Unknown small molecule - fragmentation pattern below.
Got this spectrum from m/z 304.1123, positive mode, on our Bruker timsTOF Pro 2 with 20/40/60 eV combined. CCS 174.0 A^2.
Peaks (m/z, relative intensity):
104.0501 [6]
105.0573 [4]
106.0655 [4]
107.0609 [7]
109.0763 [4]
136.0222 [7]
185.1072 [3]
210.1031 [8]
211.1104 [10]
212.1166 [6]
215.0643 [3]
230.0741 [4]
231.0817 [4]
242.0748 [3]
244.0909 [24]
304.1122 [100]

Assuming [M+H]+, what neutral mass results? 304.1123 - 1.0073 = 303.1050 Da.
Elemental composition C15H17N3O2S (+2.9 ppm, RDBE 9), picked from 44 formulas within 10 ppm.
Annotated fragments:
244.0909 C13H14N3S+, loss of C2H4O2
230.0741 C12H12N3S+, loss of C3H6O2
215.0643 C12H11N2S+, loss of C3H7NO2
136.0222 C7H6NS+, loss of C8H12N2O2
109.0763 C6H9N2+, loss of C9H9NO2S
107.0609 C6H7N2+, loss of C9H11NO2S
106.0655 C7H8N+, loss of C8H10N2O2S
105.0573 C7H7N+, loss of C8H11N2O2S
104.0501 C7H6N+, loss of C8H12N2O2S
Interpreted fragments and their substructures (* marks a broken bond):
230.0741 *Nc1ccc(Sc2nc(C)cc(C)n2)cc1
215.0643 *c1ccc(Sc2nc(C)cc(C)n2)cc1
109.0763 *c1nc(C)cc(C)n1
107.0609 *c1nc(C)cc(C)n1
With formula C15H17N3O2S, the structure that explains the spectrum is COCC(=O)Nc1ccc(Sc2nc(C)cc(C)n2)cc1.
